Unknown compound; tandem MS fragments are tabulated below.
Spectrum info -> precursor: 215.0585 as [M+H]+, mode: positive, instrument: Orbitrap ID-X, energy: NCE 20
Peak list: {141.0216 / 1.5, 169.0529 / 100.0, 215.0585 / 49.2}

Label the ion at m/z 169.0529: C8H10ClN2+
Which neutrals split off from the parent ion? CH2O2 (formic acid (or H2O + CO)) to 169.0529
Formula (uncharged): C9H11ClN2O2
SMILES: CC(C(=O)O)n1cc(Cl)c(C2CC2)n1
